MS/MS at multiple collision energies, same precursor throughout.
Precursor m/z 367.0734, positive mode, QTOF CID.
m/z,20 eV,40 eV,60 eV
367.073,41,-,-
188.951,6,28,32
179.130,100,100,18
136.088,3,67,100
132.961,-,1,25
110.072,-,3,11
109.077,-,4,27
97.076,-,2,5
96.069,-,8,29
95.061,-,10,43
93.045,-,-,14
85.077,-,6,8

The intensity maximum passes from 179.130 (C9H15N4+) at low energy to 136.088 (C7H10N3+) at high energy.
{"adduct": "[M+H]+", "fragments": "188.951 C7H3Cl2O2+, 179.130 C9H15N4+, 136.088 C7H10N3+, 132.961 C5H3Cl2+, 110.072 C5H8N3+, 96.069 C5H8N2+, 95.061 C5H7N2+, 93.045 C5H5N2+", "formula": "C16H16Cl2N4O2", "smiles": "Cc1nccnc1N1CCN(C(=O)c2c(O)cc(Cl)cc2Cl)CC1", "name": "3,5-dichloro-2-[4-(3-methylpyrazin-2-yl)piperazine-1-carbonyl]phenol"}
